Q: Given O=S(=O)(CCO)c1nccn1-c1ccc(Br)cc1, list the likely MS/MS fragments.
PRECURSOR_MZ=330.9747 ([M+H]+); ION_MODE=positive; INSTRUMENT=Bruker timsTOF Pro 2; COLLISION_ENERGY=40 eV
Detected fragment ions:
312.9657|40 "C11H10BrN2O2S+"
268.9391|56 "C9H6BrN2OS+"
240.9439|14 "C8H6BrN2S+"
236.9663|23
222.9873|100 "C9H8BrN2+"
221.9795|14 "C9H7BrN2+"
209.9557|44
190.0205|28 "C9H6N2OS+"
181.9609|27
169.0770|13
162.0251|86 "C8H6N2S+"
144.0689|38 "C9H8N2+"
142.0534|37
132.0449|31
117.0582|41
99.0015|12 "C3H3N2S+"
